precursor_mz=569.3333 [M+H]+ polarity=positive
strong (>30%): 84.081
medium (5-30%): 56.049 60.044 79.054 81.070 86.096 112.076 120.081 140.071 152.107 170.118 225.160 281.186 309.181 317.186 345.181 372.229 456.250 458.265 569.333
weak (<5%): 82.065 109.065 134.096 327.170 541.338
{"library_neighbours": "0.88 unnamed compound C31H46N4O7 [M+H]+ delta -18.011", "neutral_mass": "568.3261", "formula": "C31H44N4O6", "smiles": "CC(C)CC1NC(=O)C(Cc2ccccc2)NC(=O)C(CCCCCC(=O)C2CO2)NC(=O)C2CCCCN2C1=O", "instrument": "Orbitrap ID-X, MSn scans merged into one pseudo-MS2", "collision_energy": "merged NCE 20/30/40/60"}
